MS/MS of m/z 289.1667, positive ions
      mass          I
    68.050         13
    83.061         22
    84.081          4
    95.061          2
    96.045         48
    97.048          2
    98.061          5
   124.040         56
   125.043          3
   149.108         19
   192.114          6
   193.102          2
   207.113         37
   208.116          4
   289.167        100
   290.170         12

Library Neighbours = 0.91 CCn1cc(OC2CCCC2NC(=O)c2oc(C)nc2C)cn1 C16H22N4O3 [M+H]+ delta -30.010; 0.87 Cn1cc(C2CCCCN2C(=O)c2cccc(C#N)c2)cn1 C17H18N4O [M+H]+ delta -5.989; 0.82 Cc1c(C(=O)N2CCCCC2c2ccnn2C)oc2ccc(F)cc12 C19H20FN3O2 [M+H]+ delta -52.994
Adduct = [M+H]+
Formula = C15H20N4O2
Precursor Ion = C15H21N4O2+
Fragments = 207.113 C11H15N2O2+, 149.108 C9H13N2+, 124.040 C6H6NO2+, 96.045 C5H6NO+, 83.061 C4H7N2+
Diagnostic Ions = 84.081 = tetrahydropyridinium (piperidine type)
Smiles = C1CCC(c2ccnn2C)N(C(=O)c2oc(C)nc2C)C1
Instrument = Bruker timsTOF Pro 2
Collision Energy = stepped 20/40/60 eV
Ccs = 172.1
